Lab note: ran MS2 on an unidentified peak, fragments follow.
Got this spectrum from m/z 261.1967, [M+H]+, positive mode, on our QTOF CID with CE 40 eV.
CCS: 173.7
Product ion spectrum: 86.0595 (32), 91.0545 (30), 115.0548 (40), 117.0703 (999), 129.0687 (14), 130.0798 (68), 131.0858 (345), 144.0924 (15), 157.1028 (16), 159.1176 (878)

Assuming [M+H]+, subtracting the adduct gives 261.1967 - 1.0073 = 260.1894 Da for the neutral.
How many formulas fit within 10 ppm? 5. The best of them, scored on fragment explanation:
C16H24N2O +2.2 ppm, 94%
C13H25FN2O2 -2.2 ppm, 3%
C14H29O2P -4.2 ppm, 0%
C15H29ClO -4.9 ppm, 0%
C9H21FN8 +8.1 ppm, 51%
With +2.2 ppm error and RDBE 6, C16H24N2O fits the fragments better than the alternatives.
Going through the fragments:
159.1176 C12H15+, loss of C4H10N2O
131.0858 C10H11+, loss of C6H14N2O
130.0798 C10H10+, loss of C6H15N2O
117.0703 C9H9+, loss of C7H16N2O
115.0548 C9H7+, loss of C7H18N2O
91.0545 C7H7+, loss of C9H18N2O; benzyl/tropylium
86.0595 C4H8NO+, loss of C12H17N
What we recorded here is (2R)-3-amino-2-methyl-N-[(1R)-1-(5,6,7,8-tetrahydronaphthalen-2-yl)ethyl]propanamide, with formula C16H24N2O and SMILES CC(CN)C(=O)NC(C)c1ccc2c(c1)CCCC2.
